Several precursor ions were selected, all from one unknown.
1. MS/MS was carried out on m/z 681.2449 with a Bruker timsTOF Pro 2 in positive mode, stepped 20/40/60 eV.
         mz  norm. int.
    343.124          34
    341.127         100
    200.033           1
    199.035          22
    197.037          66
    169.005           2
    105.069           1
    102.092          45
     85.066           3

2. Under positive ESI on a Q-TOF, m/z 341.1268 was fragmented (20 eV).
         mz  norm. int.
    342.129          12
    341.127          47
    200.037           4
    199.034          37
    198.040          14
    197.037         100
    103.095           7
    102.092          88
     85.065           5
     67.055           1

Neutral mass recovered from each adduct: 340.1188 from 681.2449 as [2M+H]+, 340.1195 from 341.1268 as [M+H]+.
FORMULA: C16H21ClN2O4
FRAGMENTS: from the [M+H]+ precursor, 197.037 C10H10ClO2+; 102.092 C5H12NO+; 85.065 C5H9O+
SMILES: O=C(NCc1cc(Cl)c2c(c1)OCCCO2)NCC1CCOC1
